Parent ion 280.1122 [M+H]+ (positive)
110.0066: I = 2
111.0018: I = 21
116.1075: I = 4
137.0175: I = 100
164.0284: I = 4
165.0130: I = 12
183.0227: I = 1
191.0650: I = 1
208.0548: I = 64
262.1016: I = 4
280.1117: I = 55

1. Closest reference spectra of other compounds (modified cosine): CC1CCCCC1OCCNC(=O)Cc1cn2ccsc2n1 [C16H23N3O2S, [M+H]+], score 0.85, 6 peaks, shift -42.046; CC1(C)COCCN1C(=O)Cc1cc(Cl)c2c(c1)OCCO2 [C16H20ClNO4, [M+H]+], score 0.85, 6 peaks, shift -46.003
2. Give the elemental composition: C13H17N3O2S
3. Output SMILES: CC1(C)COCCN1C(=O)Cc1cn2ccsc2n1
4. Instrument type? Bruker timsTOF Pro 2
5. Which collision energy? 20/40/60 eV combined
6. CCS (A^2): 164.5
